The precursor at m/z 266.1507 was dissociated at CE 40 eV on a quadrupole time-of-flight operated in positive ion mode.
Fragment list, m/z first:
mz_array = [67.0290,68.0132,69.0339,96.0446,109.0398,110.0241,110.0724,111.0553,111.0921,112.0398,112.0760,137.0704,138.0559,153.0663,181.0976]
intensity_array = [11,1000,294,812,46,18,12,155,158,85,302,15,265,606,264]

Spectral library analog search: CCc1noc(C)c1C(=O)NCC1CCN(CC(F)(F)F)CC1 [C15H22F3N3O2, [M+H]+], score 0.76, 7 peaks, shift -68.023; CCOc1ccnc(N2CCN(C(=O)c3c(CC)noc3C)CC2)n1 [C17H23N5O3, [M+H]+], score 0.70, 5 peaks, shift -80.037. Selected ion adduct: [M+H]+. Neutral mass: 265.1426. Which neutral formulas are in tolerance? C13H19N3O3 (+2.9 ppm), C11H24NO4P (-3.3 ppm), C8H20ClN7O (+6.2 ppm), C7H20N7O2P (+6.8 ppm); 11 CHNOPSFCl formulas within 10 ppm. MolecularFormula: C13H19N3O3. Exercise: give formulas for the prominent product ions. 153.0663 C7H9N2O2+, 96.0446 C5H6NO+, 68.0132 C3H2NO+. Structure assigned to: N-[2-(cyclopropylformamido)ethyl]-3-ethyl-5-methyl-1,2-oxazole-4-carboxamide. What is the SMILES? CCc1noc(C)c1C(=O)NCCNC(=O)C1CC1.
